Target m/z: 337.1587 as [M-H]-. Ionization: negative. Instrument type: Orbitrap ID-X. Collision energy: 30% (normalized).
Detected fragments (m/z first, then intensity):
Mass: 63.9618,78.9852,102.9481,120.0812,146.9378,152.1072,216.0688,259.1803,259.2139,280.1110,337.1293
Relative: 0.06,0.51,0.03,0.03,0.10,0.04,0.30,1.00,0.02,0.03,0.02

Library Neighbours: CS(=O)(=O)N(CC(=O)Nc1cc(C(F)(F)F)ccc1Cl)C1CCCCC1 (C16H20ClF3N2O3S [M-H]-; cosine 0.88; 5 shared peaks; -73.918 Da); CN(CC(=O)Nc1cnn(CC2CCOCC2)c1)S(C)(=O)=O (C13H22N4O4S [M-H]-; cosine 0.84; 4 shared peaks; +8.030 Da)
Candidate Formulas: C17H26N2O3S (-1.3 ppm), C10H23FN8O2S (+3.3 ppm), C18H27O4P (+3.8 ppm); 21 CHNOPSFCl formulas within 5 ppm
Formula: C17H26N2O3S
Fragments: 259.1803 C16H23N2O-; 216.0688 C9H14NO3S-; 78.9852 CH3O2S-
Smiles: Cc1ccc(C)c(NC(=O)CN(C2CCCCC2)S(C)(=O)=O)c1
